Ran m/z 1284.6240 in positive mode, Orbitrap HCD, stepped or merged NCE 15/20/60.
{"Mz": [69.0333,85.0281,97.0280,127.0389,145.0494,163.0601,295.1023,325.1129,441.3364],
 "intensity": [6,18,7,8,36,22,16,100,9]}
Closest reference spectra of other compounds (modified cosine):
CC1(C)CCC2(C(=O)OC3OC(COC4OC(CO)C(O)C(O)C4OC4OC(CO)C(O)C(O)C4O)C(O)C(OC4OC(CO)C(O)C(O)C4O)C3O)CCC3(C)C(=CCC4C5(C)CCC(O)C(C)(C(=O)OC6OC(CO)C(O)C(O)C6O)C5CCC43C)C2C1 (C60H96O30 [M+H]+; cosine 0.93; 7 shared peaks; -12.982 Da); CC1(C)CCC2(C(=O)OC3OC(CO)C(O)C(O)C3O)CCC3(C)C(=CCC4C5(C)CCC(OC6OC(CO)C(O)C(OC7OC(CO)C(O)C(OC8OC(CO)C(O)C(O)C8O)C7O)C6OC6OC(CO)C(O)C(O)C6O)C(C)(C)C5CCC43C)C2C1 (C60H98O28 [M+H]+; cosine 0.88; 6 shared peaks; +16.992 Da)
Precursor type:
[M+NH4]+
What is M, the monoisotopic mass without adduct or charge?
1266.5881
Candidate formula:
C59H94O29
Note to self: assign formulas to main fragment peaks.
325.1129 C12H21O10+, 163.0601 C6H11O5+, 145.0494 C6H9O4+
Molecule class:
Prenol lipids / Terpene glycosides
NPClassifier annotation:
Terpenoids > Triterpenoids > Oleanane triterpenoids
SMILES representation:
CC1(C)CCC2(C(=O)OC3OC(COC4OC(CO)C(O)C(O)C4OC4OC(CO)C(O)C(O)C4O)C(O)C(OC4OC(CO)C(O)C(O)C4O)C3O)CCC3(C)C(=CCC4C5(C)CCC(OC6OCC(O)C(O)C6O)C(C)(C(=O)O)C5CCC43C)C2C1
Most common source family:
Caryophyllaceae
